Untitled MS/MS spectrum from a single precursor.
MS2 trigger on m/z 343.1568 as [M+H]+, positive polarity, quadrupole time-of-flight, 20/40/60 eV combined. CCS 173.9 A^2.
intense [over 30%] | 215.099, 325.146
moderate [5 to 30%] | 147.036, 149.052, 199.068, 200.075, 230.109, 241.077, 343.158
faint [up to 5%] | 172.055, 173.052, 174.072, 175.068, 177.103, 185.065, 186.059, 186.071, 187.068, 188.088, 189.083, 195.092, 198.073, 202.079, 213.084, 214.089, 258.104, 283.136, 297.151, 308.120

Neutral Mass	342.1492
Precursor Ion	C18H20FN4O2+
Fragments	325.146 C18H18FN4O+; 230.109 C13H13FN3+; 215.099 C13H12FN2+; 200.075 C12H9FN2+; 199.068 C12H8FN2+
Neutral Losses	H2O (water) to 325.146
Formula	C18H19FN4O2
Rdbe	11
Groups	alcohol; aniline nitrogen; nitrile; benzene ring; piperidine; aryl fluoride
Smiles	N#Cc1c(F)cccc1N1CCCC(O)(Cc2nc(C3CC3)no2)C1
Name	2-{3-[(3-cyclopropyl-1,2,4-oxadiazol-5-yl)methyl]-3-hydroxypiperidin-1-yl}-6-fluorobenzonitrile
